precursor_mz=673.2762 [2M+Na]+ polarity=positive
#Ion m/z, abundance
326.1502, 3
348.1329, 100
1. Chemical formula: C18H19N3O3
2. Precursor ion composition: C36H38N6NaO6+
3. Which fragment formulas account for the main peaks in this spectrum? 348.1329 C18H19N3NaO3+
4. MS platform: Bruker timsTOF Pro 2
5. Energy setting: 40 eV
6. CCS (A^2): 263.2
